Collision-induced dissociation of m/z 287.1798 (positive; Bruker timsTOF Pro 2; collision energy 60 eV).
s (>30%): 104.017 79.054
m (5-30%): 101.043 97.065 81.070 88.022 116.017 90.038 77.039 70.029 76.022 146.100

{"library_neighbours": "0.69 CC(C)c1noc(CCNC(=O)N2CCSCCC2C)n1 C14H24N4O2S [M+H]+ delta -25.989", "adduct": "[M+H]+", "neutral_mass": "286.1715", "formula": "C14H26N2O2S", "fragments": "116.017 C4H6NOS+; 104.017 C3H6NOS+; 101.043 C5H9S+; 97.065 C6H9O+; 90.038 C3H8NS+; 88.022 C3H6NS+; 81.070 C6H9+; 79.054 C6H7+", "smiles": "CC(C)C1CN(C(=O)NCCC2CCCO2)CCS1", "name": "N-[2-(oxolan-2-yl)ethyl]-2-(propan-2-yl)thiomorpholine-4-carboxamide"}
